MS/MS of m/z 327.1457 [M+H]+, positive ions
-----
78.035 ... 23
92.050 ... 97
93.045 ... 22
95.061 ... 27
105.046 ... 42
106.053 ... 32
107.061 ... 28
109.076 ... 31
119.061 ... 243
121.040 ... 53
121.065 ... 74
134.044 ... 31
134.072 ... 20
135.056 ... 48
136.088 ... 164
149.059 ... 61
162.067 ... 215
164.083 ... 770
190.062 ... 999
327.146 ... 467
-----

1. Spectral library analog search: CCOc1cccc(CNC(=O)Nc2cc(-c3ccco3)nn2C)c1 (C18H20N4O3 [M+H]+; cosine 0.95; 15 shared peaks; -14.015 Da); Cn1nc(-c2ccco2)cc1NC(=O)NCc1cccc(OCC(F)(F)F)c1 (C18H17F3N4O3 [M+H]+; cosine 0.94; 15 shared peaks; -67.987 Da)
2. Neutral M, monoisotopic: 326.1379
3. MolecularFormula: C17H18N4O3
4. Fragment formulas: 190.062 C9H8N3O2+, 164.083 C8H10N3O+, 119.061 C7H7N2+
5. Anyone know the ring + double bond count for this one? 11
6. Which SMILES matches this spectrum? COc1cccc(CNC(=O)Nc2cc(-c3ccco3)nn2C)c1
7. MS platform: Bruker timsTOF Pro 2
8. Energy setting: stepped 20/40/60 eV
9. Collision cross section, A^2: 178.2
